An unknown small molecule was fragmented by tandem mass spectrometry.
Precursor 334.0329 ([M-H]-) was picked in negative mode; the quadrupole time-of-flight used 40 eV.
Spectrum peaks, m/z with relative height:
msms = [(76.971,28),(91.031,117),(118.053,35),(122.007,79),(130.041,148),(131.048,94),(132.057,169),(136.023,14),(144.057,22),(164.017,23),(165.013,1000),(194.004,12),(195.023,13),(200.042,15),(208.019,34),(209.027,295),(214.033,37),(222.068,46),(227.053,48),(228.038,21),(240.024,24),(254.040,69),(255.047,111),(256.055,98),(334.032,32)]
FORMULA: C14H13N3O3S2
SMILES: Cc1cscc1-c1nc(-c2cccc(NS(C)(=O)=O)c2)no1
